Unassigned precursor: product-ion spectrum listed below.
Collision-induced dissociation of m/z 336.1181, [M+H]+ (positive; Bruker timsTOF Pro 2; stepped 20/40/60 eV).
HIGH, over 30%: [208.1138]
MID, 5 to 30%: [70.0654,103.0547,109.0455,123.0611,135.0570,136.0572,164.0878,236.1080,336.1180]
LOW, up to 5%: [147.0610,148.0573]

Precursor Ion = C16H19FN3O2S+
Formula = C16H18FN3O2S
Rdbe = 9
Groups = amide; tertiary amine; benzene ring; morpholine; thiazole; aryl fluoride
Smiles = CC(C(=O)Nc1nccs1)N1CCOC(c2ccc(F)cc2)C1
